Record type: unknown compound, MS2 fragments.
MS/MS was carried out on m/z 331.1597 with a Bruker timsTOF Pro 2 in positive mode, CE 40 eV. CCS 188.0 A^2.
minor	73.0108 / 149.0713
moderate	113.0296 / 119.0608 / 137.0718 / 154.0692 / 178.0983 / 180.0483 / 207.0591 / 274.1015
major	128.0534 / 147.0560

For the [M+H]+ case the neutral comes to 331.1597 - 1.0073 = 330.1524 Da.
Filtering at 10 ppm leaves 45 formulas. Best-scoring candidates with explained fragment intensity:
C14H23FN4O2S -0.5 ppm, 98%
C15H27N2O2PS -2.0 ppm, 100%
C17H22N4OS +3.0 ppm, 100%
Result: C17H22N4OS (+3.0 ppm, RDBE 9). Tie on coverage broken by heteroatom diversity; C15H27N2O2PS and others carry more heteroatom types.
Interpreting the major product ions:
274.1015 C14H16N3OS+, loss of C3H7N
178.0983 C9H12N3O+, loss of C8H11NS
154.0692 C8H12NS+, loss of C9H11N3O
147.0560 C8H7N2O+, loss of C9H16N2S
128.0534 C6H10NS+, loss of C11H13N3O
119.0608 C7H7N2+, loss of C10H16N2OS
113.0296 C5H7NS+, loss of C12H16N3O
Cleavage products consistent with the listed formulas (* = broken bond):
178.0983 *N(C)C(=O)c1cnc(C2CC2)nc1
154.0692 *C(C)c1sc(CC)nc1C
147.0560 *C(=O)c1cnc(C2CC2)nc1
128.0534 *c1sc(CC)nc1C
The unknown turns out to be 2-cyclopropyl-N-[1-(2-ethyl-4-methyl-1,3-thiazol-5-yl)ethyl]-N-methylpyrimidine-5-carboxamide; its formula is C17H22N4OS and its SMILES is CCc1nc(C)c(C(C)N(C)C(=O)c2cnc(C3CC3)nc2)s1.
